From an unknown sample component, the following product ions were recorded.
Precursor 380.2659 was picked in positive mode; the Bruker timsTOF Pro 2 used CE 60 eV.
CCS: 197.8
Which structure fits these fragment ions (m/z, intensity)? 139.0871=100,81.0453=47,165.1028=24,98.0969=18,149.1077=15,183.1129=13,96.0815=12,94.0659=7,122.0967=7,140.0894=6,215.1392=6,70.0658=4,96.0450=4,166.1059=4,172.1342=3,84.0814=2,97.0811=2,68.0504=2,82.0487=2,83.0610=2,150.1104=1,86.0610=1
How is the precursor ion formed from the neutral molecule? [M+H]+. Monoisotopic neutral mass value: 379.2583. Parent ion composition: C19H34N5O3+. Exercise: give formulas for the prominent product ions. 183.1129 C9H15N2O2+, 165.1028 C9H13N2O+, 149.1077 C9H13N2+, 139.0871 C7H11N2O+, 98.0969 C6H12N+, 96.0815 C6H10N+, 94.0659 C6H8N+, 81.0453 C4H5N2+. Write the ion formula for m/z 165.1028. C9H13N2O+. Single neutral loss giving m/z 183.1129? C10H19N3O. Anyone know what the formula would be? C19H33N5O3. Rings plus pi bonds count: 6. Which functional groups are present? alcohol, methoxy, tertiary amine, urea, piperidine, pyrazole. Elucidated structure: C1CC(NC(=O)NCc2ccn(C3CCCC3)n2)CCN1CC(O)COC.
